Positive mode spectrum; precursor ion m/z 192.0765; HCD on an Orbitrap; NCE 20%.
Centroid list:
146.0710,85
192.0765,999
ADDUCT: [M+H]+
FORMULA: C9H9N3O2
FRAGMENTS: 146.0710 C8H8N3+
NAME: 2,5-dimethylpyrazolo[1,5-a]pyrimidine-7-carboxylic acid
SMILES: Cc1cc(C(=O)O)n2nc(C)cc2n1
